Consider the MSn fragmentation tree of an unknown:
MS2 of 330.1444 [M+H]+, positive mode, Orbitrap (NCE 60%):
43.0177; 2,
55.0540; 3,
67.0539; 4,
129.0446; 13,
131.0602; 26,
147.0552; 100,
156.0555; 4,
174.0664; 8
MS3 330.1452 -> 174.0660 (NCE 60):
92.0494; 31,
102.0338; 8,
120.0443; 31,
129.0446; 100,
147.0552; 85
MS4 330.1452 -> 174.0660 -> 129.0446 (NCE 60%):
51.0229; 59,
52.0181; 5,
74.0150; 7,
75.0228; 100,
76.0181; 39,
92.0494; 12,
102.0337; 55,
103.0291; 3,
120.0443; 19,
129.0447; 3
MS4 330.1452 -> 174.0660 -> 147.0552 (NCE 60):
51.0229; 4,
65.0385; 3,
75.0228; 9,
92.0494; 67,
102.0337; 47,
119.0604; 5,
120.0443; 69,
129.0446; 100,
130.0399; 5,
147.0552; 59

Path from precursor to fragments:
C17H20N3O4+ -(C8H12O3)-> C9H8N3O+ -(CH3NO)-> C8H5N2+
C17H20N3O4+ -(C8H12O3)-> C9H8N3O+ -(CHN)-> C8H7N2O+
Question: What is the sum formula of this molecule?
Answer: C17H19N3O4
Question: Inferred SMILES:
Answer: O=C(O)CCN(C(=O)c1nccc2cccnc12)C1CCOCC1
